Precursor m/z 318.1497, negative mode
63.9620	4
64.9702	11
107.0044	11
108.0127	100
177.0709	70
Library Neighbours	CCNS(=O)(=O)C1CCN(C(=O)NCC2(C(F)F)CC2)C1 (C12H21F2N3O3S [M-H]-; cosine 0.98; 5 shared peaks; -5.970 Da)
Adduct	[M-H]-
Neutral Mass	319.1566
Formula	C13H25N3O4S
Precursor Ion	C13H24N3O4S-
Fragments	177.0709 C6H13N2O2S-; 108.0127 C2H6NO2S-; 107.0044 C2H5NO2S-; 64.9702 HO2S-; 63.9620 O2S-
Name	3-(ethylsulfamoyl)-N-[2-(oxolan-3-yl)ethyl]pyrrolidine-1-carboxamide
Smiles	CCNS(=O)(=O)C1CCN(C(=O)NCCC2CCOC2)C1
Instrument	Bruker timsTOF Pro 2
Collision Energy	40 eV
Ccs	172.6
